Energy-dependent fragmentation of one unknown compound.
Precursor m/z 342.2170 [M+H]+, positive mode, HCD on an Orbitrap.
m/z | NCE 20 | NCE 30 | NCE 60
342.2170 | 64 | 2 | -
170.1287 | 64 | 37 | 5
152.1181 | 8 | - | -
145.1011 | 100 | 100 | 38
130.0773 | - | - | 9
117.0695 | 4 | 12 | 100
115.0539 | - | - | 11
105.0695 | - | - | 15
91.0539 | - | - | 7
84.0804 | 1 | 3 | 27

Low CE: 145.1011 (C11H13+) most intense. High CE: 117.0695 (C9H9+) most intense.
fragments: 170.1287 C8H16N3O+, 145.1011 C11H13+, 117.0695 C9H9+, 115.0539 C9H7+, 105.0695 C8H9+, 84.0804 C5H10N+
formula: C20H27N3O2
smiles: c1cccc(C2(C(=O)N3CCCC(N4CCNC4=O)C3)CCC2)c1C
